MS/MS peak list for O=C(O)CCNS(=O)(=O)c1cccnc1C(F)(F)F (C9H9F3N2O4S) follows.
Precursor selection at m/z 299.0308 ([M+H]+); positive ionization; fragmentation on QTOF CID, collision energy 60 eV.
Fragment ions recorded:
76.0181:25 78.0338:32 96.0248:77 100.0132:18 101.0198:51 109.0331:37 116.0374:22 127.0233:93 128.0308:100 136.0435:60 146.0216:40 147.0297:63
CCS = 151.8
